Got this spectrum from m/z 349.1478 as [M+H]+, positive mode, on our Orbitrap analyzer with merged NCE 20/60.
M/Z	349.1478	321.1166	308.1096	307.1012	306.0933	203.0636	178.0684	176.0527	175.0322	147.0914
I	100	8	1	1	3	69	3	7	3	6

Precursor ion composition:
C20H21N4S+
Assigned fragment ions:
321.1166 C18H17N4S+; 306.0933 C17H14N4S+; 203.0636 C11H11N2S+; 147.0914 C9H11N2+
Neutral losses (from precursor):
C2H4 (ethylene) to 321.1166
Molecular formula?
C20H20N4S
Sum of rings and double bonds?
13
Moieties:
benzene ring, thiophene, imidazole, pyrimidine
Output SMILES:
Cc1nc(-n2cnc3cc(C)c(C)cc32)c2c3c(sc2n1)CCCC3
